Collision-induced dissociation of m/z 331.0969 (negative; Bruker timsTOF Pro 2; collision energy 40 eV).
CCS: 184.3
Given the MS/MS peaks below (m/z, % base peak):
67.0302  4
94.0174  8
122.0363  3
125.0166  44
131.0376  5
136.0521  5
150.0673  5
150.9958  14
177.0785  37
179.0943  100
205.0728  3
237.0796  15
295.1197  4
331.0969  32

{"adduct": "[M-H]-", "formula": "C16H17ClN4O2", "smiles": "O=C(Cc1ccccc1Cl)N1CCN(C(=O)c2cn[nH]c2)CC1"}
